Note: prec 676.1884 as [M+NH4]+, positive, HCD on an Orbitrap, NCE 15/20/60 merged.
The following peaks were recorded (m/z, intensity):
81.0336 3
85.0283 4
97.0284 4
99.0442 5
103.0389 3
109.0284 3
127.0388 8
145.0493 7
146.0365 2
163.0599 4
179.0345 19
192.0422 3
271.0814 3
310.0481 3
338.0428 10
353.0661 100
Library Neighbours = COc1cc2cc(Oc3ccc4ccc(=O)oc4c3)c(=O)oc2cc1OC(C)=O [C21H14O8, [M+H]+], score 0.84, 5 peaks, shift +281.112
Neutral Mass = 658.1534
Formula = C31H30O16
Fragments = 353.0661 C19H13O7+; 179.0345 C9H7O4+; 163.0599 C6H11O5+; 145.0493 C6H9O4+; 127.0388 C6H7O3+; 99.0442 C5H7O2+; 97.0284 C5H5O2+; 85.0283 C4H5O2+
Class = Coumarin glycosides
Name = HY-N8128
Smiles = COc1cc2cc(Oc3ccc4ccc(=O)oc4c3)c(=O)oc2cc1OC1OC(COC(=O)CC(C)(O)CC(=O)O)C(O)C(O)C1O
Main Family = Thymelaeaceae
